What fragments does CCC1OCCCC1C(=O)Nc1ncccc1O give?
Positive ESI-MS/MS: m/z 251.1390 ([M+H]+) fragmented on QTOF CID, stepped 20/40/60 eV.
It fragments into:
strong (>30%): 111.056 [C5H7N2O+] 137.036 [C6H5N2O2+] 251.139 [C13H19N2O3+]
medium (5-30%): 93.045 [C5H5N2+] 94.029 [C5H4NO+] 95.086 [C7H11+] 113.097 [C7H13O+] 141.092 [C8H13O2+] 233.129 [C13H17N2O2+]
weak (<5%): 71.050 [C4H7O+]
